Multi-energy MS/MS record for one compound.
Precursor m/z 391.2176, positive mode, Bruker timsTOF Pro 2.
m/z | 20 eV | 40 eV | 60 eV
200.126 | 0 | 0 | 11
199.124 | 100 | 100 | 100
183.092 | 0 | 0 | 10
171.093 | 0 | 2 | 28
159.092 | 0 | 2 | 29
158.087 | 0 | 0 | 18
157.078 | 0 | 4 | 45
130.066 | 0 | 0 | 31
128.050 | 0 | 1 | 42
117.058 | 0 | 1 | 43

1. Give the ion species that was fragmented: [M+H]+
2. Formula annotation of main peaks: 199.124 C13H15N2+, 183.092 C12H11N2+, 171.093 C11H11N2+, 159.092 C10H11N2+, 158.087 C7H14N2S+, 157.078 C10H9N2+, 128.050 C9H6N+
3. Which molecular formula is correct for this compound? C20H30N4O2S
4. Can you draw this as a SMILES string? CC(C)c1nn(-c2ccccc2)cc1CNC1CCCCC1NS(C)(=O)=O
